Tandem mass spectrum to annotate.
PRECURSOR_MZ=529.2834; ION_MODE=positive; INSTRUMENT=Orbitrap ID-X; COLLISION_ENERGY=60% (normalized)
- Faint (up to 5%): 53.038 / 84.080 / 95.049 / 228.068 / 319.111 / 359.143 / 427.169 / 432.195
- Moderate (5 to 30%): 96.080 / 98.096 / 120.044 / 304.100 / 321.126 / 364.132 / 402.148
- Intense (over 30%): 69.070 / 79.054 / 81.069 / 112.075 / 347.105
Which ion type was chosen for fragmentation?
[M+H]+
Chemical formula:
C29H33FN8O
Molecule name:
Purfalcamine
Annotated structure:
NC1CCC(Nc2nc(Nc3ccc(C(=O)N4CCCCC4)cc3)c3ncn(-c4cccc(F)c4)c3n2)CC1
